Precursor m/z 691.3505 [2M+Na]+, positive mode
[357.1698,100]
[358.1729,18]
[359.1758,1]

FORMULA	C20H22N4O
FRAGMENTS	357.1698 C20H22N4NaO+
INSTRUMENT	Bruker timsTOF Pro 2
COLLISION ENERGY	40 eV
CCS	266.7
